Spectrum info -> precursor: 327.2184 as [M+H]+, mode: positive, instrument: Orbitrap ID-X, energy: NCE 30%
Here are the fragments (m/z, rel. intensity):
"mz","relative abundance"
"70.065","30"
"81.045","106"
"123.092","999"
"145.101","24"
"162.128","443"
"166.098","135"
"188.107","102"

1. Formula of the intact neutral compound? C19H26N4O
2. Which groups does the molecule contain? urea; benzene ring; pyrazole
3. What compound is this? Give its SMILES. CCc1ccc2c(c1)CCN(C(=O)NCc1ccn(C(C)C)n1)C2
